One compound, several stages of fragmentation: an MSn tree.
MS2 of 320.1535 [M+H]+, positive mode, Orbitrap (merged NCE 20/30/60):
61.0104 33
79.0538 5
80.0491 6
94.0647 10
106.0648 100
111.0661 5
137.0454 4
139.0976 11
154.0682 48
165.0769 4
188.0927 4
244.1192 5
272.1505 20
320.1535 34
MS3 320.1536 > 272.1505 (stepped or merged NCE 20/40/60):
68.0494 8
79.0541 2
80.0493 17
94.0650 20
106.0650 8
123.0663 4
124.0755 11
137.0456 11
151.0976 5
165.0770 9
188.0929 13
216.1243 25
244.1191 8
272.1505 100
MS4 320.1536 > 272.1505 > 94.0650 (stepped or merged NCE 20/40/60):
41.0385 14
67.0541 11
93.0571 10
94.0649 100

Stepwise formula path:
C15H22N5OS+ -(CH4S)-> C14H18N5O+ -(C8H10N4O)-> C6H8N+
Q: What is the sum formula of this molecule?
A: C15H21N5OS
Q: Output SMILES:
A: CSCCC(C(=O)Nc1n[nH]c(C2CCC2)n1)n1cccc1
